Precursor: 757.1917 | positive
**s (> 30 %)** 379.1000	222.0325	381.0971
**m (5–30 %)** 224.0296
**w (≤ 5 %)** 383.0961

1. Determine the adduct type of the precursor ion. [2M+H]+
2. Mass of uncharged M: 378.0917
3. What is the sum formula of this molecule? C17H19ClN4O2S
4. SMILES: CCCCc1nnc(NC(=O)c2ccc(Cl)c(N3CCCC3=O)c2)s1
5. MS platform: Bruker timsTOF Pro 2
6. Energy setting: stepped 20/40/60 eV
7. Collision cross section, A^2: 274.0
